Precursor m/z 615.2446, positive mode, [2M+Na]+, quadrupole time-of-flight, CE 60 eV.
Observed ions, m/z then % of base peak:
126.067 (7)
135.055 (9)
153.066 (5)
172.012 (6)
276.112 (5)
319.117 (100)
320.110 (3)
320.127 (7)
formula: C16H16N4O2
smiles: NC(=O)c1nccnc1C(=O)N1CCC(c2ccccc2)C1
